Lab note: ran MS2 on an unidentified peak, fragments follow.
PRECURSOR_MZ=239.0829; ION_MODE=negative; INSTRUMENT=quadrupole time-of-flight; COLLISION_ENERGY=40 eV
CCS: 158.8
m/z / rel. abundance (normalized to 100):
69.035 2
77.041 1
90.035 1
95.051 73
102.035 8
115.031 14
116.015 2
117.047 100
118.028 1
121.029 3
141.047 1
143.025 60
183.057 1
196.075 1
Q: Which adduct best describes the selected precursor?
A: [M-H]-
Q: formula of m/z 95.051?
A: C6H7O-
Q: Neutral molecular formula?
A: C14H12N2O2
Q: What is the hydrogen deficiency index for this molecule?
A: 10
Q: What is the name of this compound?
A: N-(4-cyanophenyl)-5-ethylfuran-2-carboxamide
Q: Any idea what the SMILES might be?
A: CCc1ccc(C(=O)Nc2ccc(C#N)cc2)o1
